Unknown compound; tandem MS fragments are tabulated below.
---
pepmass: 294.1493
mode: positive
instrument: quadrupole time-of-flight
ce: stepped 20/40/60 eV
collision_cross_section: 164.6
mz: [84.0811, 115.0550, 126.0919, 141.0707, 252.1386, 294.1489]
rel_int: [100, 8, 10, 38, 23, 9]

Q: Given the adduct [M+H-NH3]+, what is the neutral mass? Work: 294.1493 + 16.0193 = 310.1686 Da.
Mass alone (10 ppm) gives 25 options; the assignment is C19H22N2O2, error +1.4 ppm, RDBE 10.
Peak-by-peak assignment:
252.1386 C17H18NO+, loss of C2H2O
141.0707 C11H9+, loss of C8H11NO2
126.0919 C7H12NO+, loss of C12H8O
84.0811 C5H10N+, loss of C14H10O2; tetrahydropyridinium (piperidine type)
Possible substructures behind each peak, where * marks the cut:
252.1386 *C1CCCCN1C(=O)Cc1cccc2ccccc12
141.0707 *Cc1cccc2ccccc12
84.0811 *C1CCCCN1*
So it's NC(=O)CC1CCCCN1C(=O)Cc1cccc2ccccc12, which fits C19H22N2O2.
